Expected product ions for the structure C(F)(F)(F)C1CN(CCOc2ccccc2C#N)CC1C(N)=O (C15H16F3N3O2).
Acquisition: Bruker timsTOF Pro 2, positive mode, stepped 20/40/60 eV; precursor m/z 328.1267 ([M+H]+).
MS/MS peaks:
> 96.0813 = 21
> 138.0529 = 7 C5H7F3N+
> 146.0605 = 10 C9H8NO+
> 164.0685 = 14 C7H9F3N+
> 192.0636 = 33 C8H9F3NO+
> 283.1058 = 14 C14H14F3N2O+
> 311.1004 = 21 C15H14F3N2O2+
> 328.1273 = 100 C15H17F3N3O2+
